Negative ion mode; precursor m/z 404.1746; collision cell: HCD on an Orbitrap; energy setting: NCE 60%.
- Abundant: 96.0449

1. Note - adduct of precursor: [M+Cl]-
2. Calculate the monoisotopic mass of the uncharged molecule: 369.2052
3. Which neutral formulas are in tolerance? C21H27N3O3 (-0.1 ppm), C19H29F2N3S (+0.5 ppm), C11H25F2N9O3 (+1.0 ppm), C14H24FN9O2 (+4.1 ppm); 21 CHNOPSFCl formulas within 5 ppm
4. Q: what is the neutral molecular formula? C21H27N3O3
5. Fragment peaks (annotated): 96.0449 C5H6NO-
6. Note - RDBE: 10
7. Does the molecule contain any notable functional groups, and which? amide; lactam; benzene ring; indole; piperidine
8. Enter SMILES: CCc1cccc2c(CC(=O)N3CCC4(CC3)NC(=O)C(CC)O4)c[nH]c12
